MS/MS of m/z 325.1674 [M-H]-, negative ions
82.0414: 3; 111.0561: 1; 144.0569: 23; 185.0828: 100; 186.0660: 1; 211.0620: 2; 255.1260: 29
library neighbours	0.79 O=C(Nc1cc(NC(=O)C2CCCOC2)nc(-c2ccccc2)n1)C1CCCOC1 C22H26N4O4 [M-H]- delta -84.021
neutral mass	326.1743
candidate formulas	C18H22N4O2 (+1.2 ppm), C13H25F3N4S (-1.6 ppm), C18H30OS2 (+2.7 ppm), C13H28FN2O4P (-7.3 ppm); 34 CHNOPSFCl formulas within 10 ppm
formula	C18H22N4O2
smiles	CCCC(=O)Nc1cc(NC(=O)CCC)nc(-c2ccccc2)n1
instrument	Bruker timsTOF Pro 2
collision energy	40 eV
ccs	187.7
